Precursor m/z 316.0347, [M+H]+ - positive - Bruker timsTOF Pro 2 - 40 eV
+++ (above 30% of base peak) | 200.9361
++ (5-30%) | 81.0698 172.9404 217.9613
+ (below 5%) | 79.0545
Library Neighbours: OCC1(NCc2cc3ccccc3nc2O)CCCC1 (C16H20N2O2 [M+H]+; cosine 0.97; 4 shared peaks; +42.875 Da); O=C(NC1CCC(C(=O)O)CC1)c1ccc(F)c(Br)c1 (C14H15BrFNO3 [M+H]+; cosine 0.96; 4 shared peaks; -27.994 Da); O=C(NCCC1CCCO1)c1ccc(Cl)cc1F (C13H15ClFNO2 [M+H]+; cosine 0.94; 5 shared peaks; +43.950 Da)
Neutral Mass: 315.0270
Formula: C13H15BrFNO2
Fragments: 217.9613 C7H6BrFNO+; 200.9361 C7H3BrFO+; 172.9404 C6H3BrF+; 81.0698 C6H9+
Smiles: CC1(C)C(O)CC1NC(=O)c1cc(F)ccc1Br
